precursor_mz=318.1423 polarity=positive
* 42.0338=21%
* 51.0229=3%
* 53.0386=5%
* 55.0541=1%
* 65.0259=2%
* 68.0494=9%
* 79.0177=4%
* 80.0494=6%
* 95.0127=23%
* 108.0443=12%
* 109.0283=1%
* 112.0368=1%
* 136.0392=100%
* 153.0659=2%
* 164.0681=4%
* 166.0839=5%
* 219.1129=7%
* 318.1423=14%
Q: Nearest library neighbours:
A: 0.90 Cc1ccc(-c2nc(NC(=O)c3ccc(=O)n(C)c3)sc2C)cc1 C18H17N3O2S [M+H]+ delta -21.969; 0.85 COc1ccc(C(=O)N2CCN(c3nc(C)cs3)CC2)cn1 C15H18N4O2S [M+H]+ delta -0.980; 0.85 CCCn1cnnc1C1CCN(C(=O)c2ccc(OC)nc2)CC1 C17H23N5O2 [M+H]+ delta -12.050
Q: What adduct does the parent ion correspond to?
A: [M+H]+
Q: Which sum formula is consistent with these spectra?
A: C14H18F3N3O2
Q: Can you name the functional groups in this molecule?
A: amide, tertiary amine, pyridine, piperidine, trifluoromethyl
Q: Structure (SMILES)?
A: Cn1cc(C(=O)NC2CCN(CC(F)(F)F)CC2)ccc1=O
Q: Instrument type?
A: Orbitrap ID-X, MSn scans merged into one pseudo-MS2
Q: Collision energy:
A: merged NCE 20/30/40/60
